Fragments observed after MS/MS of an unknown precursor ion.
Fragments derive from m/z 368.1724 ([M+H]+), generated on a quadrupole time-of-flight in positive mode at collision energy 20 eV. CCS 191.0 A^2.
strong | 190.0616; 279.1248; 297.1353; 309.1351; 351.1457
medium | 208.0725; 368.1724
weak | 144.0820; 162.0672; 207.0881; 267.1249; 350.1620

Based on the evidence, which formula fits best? C19H21N5O3
Translate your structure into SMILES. Cc1cccc(N(CCC(N)=O)C(=O)c2nc(-c3cnn(C)c3)oc2C)c1
